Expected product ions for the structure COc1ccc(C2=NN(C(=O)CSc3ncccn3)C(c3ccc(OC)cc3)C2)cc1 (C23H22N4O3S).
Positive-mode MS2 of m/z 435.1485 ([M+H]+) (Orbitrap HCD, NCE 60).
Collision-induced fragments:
30-100%	125.0165, 153.0116
5-30%	98.0056, 113.0164, 150.0912
0-5%	134.0598, 136.0755, 148.0754, 266.1180
